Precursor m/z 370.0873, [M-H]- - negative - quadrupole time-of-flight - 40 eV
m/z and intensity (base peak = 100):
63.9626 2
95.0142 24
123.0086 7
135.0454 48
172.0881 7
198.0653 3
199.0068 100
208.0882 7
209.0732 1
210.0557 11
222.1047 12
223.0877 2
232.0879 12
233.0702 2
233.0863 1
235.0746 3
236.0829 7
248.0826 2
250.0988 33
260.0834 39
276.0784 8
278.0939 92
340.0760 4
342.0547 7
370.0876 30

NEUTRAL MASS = 371.0940
NEUTRAL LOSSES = C2H4 (ethylene) to 342.0547; CH2O (formaldehyde) to 340.0760
FORMULA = C18H17N3O4S
GROUPS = aniline nitrogen; sulfonamide; benzene ring; pyrazole
SMILES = O=S(=O)(Nc1cc(-n2cccn2)ccc1C)c1ccc2c(c1)OCCO2
